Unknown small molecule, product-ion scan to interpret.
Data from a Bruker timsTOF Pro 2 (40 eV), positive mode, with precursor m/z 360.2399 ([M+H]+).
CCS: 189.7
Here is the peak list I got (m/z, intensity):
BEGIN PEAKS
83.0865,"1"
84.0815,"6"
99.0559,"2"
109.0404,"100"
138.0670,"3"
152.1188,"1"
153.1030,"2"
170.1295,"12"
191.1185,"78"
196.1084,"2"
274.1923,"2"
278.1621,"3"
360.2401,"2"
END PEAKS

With [M+H]+ as the ion type, we get M = 360.2399 - 1.0073 = 359.2326.
Note: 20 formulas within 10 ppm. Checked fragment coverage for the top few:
C14H32F3N5S -1.2 ppm, 92%
C19H29N5O2 +1.4 ppm, 100%
C14H30ClN9 +3.8 ppm, 93%
Assigning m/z 170.1295 as C8H16N3O+ works for C19H29N5O2; the same peak has no subformula in C14H30ClN9.
Formula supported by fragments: C19H29N5O2, +1.4 ppm, RDBE 8.
Explained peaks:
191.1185 C11H15N2O+, loss of C8H15N3O
170.1295 C8H16N3O+, loss of C11H14N2O
109.0404 C5H5N2O+, loss of C14H25N3O
84.0815 C5H10N+, loss of C14H20N4O2; tetrahydropyridinium (piperidine type)
Match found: C19H29N5O2 / Cc1cc(C(=O)N2CCCC(N3CCNC3=O)C2)nn1C1CCCCC1
